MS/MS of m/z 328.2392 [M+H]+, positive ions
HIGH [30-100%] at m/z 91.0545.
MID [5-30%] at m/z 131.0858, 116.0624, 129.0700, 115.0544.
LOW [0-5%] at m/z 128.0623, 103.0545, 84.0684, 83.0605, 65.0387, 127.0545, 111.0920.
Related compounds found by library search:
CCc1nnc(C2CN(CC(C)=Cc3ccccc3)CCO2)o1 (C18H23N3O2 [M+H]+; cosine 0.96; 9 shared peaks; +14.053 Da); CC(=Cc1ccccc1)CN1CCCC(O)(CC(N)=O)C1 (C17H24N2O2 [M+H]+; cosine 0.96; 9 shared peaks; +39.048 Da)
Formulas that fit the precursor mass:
C12H31ClFN7 (+1.8 ppm), C20H29N3O (+2.6 ppm), C19H34ClNO (-3.0 ppm), C14H31F2N3O3 (-4.4 ppm), C17H33N3OS (-7.7 ppm); 11 CHNOPSFCl formulas within 10 ppm
Empirical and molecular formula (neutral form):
C20H29N3O
Main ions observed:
131.0858 C10H11+; 129.0700 C10H9+; 128.0623 C10H8+; 116.0624 C9H8+; 115.0544 C9H7+; 91.0545 C7H7+
Which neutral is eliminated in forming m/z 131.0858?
C10H19N3O
SMILES:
CC(=Cc1ccccc1)CN1CCN(C(C)C(=O)NC2CC2)CC1
MS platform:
Bruker timsTOF Pro 2
Which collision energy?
60 eV
CCS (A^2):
185.8
